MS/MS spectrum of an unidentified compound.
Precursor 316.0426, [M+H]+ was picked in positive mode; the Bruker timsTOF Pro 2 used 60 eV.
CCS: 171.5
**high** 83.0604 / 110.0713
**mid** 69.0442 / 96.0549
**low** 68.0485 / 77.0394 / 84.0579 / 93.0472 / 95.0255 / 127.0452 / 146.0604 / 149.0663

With [M+H]+ as the ion type, we get M = 316.0426 - 1.0073 = 315.0353.
For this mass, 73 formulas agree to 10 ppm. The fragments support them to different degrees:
C9H7F2N7O2S +1.0 ppm, 100%
C8H14FN3O5S2 -1.8 ppm, 100%
C11H13N3O4S2 +1.8 ppm, 100%
C9H10N5O6P -4.9 ppm, 100%
C10H10ClN5O5 -5.5 ppm, 100%
On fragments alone C11H13N3O4S2 and C9H10N5O6P are a draw. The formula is C11H13N3O4S2 (+1.8 ppm, RDBE 7).
MS2 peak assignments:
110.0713 C5H8N3+, loss of C6H6O4S2
96.0549 C4H6N3+, loss of C7H8O4S2
83.0604 C4H7N2+, loss of C7H7NO4S2
69.0442 C3H5N2+, loss of C8H9NO4S2
Pieces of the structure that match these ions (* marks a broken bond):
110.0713 *N(C)c1cnn(C)c1
83.0604 *c1cnn(C)c1
69.0442 *c1cnn(*)c1
The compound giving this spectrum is 3-methyl-5-[methyl(1-methyl-1H-pyrazol-4-yl)sulfamoyl]thiophene-2-carboxylic acid, C11H13N3O4S2, SMILES Cc1cc(S(=O)(=O)N(C)c2cnn(C)c2)sc1C(=O)O.
